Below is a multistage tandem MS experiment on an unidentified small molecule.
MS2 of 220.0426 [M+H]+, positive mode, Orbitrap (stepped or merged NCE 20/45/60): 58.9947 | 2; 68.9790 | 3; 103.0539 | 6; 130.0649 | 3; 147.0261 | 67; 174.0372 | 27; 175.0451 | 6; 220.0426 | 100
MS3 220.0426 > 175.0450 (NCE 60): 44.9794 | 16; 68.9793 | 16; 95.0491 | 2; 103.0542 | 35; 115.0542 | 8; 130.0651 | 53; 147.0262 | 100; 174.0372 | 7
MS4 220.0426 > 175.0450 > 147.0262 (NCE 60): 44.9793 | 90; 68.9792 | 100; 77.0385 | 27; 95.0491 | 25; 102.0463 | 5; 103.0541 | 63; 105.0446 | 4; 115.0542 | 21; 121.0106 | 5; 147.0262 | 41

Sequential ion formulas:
C11H10NO2S+ -(CHO2)-> C10H9NS+ -(CH2N)-> C9H7S+
Which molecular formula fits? C11H9NO2S
SMILES: O=C(O)Cc1scnc1-c1ccccc1
